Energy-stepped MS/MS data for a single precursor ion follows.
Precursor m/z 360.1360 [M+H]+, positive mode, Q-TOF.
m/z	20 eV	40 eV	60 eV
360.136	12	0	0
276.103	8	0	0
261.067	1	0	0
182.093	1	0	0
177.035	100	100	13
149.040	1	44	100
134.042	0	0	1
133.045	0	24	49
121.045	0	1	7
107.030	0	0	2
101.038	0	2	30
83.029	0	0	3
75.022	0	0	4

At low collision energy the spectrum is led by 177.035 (C10H6FO2+); at high energy, 149.040 (C9H6FO+) takes over.
1. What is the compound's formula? C18H18FN3O4
2. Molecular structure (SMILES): COC1CC(c2nnc(C)o2)N(C(=O)C2=Cc3cc(F)ccc3OC2)C1
